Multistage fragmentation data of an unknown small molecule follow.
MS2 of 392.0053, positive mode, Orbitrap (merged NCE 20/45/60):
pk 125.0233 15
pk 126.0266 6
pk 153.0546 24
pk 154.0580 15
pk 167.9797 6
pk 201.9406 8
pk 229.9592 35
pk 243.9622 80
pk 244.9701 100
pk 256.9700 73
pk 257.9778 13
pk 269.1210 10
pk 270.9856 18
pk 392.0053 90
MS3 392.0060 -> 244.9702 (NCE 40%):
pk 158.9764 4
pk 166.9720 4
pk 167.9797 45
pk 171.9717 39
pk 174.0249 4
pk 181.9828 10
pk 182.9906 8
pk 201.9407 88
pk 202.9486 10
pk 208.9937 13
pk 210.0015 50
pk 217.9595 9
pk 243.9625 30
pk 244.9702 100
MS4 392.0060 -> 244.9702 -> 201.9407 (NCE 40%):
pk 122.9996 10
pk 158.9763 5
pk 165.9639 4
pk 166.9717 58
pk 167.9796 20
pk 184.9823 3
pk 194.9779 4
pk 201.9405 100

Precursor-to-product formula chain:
C14H16Cl2N3O2S2+ -(C5H9NO2S)-> C9H7Cl2N2S+ -(CH3N2)-> C8H4Cl2S+
adduct	[M+H]+
formula	C14H15Cl2N3O2S2
smiles	CS(=O)(=O)N1CCN(c2nc(-c3ccc(Cl)cc3Cl)cs2)CC1
